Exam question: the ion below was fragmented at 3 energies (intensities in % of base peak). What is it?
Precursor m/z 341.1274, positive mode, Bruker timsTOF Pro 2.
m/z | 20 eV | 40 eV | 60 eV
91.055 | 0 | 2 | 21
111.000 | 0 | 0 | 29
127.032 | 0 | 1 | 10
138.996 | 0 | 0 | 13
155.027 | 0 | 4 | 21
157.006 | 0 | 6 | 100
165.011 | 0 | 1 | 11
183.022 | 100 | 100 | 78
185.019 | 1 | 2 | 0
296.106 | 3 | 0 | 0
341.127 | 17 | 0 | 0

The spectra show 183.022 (C9H8ClO2+) as the strongest signal at low energy, with 157.006 (C7H6ClO2+) taking its place at high energy.
Determine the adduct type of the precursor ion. [M+H]+
Based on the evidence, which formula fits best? C16H21ClN2O4
Molecule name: 1-[(7-chloro-2,3-dihydro-1,4-benzodioxin-6-yl)methyl]-2-(methoxymethyl)pyrrolidine-2-carboxamide
What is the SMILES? COCC1(C(N)=O)CCCN1Cc1cc2c(cc1Cl)OCCO2
